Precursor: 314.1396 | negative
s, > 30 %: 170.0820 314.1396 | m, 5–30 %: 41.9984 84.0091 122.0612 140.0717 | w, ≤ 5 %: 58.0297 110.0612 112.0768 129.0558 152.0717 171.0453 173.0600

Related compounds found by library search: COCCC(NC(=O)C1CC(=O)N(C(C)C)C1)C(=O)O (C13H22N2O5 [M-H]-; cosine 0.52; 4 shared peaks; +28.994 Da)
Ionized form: [M-H]-
Candidate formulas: C18H21NO4 (-0.6 ppm), C9H23FN5O4P (-0.9 ppm), C13H22ClN5O2 (+2.1 ppm), C11H27ClN3O3P (-3.1 ppm); 19 CHNOPSFCl formulas within 5 ppm
Formula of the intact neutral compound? C18H21NO4
Note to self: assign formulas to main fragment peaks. 170.0820 C8H12NO3-; 140.0717 C7H10NO2-; 122.0612 C7H8NO-; 84.0091 C3H2NO2-; 41.9984 CNO-
SMILES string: O=C(NCC(O)c1ccc(-c2ccco2)cc1)C1CCOCC1
MS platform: Orbitrap ID-X, MSn scans merged into one pseudo-MS2
Which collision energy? NCE 20/30/40/60 merged
